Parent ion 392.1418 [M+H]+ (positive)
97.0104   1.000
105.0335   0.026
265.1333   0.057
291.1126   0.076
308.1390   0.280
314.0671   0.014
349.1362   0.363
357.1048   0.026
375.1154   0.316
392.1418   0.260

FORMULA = C22H21N3O2S
PRECURSOR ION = C22H22N3O2S+
SMILES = O=C(NCc1cccs1)Nc1ccc2c(c1)N(C(=O)c1ccccc1)CCC2
INSTRUMENT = Orbitrap ID-X
COLLISION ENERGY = NCE 15%
